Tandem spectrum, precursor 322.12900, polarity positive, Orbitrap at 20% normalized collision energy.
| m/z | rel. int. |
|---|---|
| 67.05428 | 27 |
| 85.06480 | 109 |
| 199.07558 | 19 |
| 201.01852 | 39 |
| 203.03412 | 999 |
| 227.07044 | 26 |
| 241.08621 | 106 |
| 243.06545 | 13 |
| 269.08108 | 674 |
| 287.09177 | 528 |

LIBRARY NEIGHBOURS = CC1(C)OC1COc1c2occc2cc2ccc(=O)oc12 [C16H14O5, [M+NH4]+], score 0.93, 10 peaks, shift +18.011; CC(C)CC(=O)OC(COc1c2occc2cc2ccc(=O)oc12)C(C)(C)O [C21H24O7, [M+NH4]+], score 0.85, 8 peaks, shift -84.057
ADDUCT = [M+NH4]+
FORMULA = C16H16O6
CLASS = Phenylpropanoids and polyketides > Coumarins and derivatives > Furanocoumarins
SMILES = CC(C)(O)C(O)COc1c2occc2cc2ccc(=O)oc12
NAME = Heraclenol
MAIN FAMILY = Rutaceae
